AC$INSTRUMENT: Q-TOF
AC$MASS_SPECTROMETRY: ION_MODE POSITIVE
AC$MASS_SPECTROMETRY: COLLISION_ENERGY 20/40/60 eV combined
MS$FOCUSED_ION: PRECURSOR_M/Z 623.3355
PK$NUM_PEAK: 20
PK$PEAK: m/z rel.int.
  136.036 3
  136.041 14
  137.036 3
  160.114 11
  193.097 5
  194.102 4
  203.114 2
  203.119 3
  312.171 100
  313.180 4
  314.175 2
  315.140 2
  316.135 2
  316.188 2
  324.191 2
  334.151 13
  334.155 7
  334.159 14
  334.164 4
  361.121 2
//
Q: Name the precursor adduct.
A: [2M+H]+
Q: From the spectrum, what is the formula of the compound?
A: C18H21N3O2
Q: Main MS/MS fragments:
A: 312.171 C18H22N3O2+; 193.097 C10H13N2O2+; 136.041 C7H6NO2+
Q: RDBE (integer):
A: 10
Q: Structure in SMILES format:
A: CC1CN(C)c2ccccc2CN1C(=O)c1ccc(=O)n(C)c1
